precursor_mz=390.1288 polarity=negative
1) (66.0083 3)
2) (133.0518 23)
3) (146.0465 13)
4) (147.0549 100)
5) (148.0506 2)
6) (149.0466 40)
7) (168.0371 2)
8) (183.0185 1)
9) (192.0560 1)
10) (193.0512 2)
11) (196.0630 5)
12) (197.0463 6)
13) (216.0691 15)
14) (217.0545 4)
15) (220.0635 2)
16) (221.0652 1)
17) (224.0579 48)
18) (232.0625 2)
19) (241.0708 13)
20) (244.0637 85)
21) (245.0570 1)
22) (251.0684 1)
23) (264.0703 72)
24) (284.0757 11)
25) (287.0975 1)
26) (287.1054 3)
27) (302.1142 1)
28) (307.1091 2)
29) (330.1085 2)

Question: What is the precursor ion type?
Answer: [M-H]-
Question: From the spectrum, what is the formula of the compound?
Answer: C17H16F3N7O
Question: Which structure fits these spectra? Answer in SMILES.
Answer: FC(F)(F)C1(c2nc(-c3nnc(C4CC4)[nH]3)no2)CCN(c2ccccn2)C1
Question: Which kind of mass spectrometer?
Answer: Bruker timsTOF Pro 2
Question: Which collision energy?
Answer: 40 eV
Question: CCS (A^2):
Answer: 201.1
